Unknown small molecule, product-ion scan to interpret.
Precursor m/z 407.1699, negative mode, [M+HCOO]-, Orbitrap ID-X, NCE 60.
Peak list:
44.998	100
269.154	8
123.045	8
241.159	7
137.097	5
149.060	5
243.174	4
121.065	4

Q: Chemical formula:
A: C20H26O6
Q: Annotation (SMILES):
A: C=C1C(=O)C23C(=O)OC4CCC(C)(C)C5C(O)OCC45C2CCC1C3O
Q: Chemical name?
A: Enmein, 13-deoxy-19-hydroxy-, (19R)-
